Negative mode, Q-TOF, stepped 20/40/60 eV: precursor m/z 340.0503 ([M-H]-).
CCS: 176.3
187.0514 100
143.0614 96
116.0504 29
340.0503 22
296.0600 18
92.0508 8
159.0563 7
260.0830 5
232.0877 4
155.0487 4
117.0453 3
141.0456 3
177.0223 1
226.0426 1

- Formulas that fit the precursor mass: C10H11F4N5O2S (+1.8 ppm), C17H12ClN3O3 (+2.5 ppm), C10H15NO12 (-5.4 ppm), C12H12ClF4N3O2 (+6.3 ppm), C11H12F4N3O3P (+6.8 ppm); 104 CHNOPSFCl formulas within 10 ppm
- From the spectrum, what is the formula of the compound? C17H12ClN3O3
- Which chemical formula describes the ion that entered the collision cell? C17H11ClN3O3-
- Top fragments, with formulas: 296.0600 C16H11ClN3O-, 260.0830 C16H10N3O-, 232.0877 C15H10N3-, 187.0514 C10H7N2O2-, 159.0563 C9H7N2O-, 143.0614 C9H7N2-, 141.0456 C9H5N2-, 92.0508 C6H6N-
- Please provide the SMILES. O=C(O)c1cc(C(=O)Nc2ccccc2Cl)n(-c2ccccc2)n1
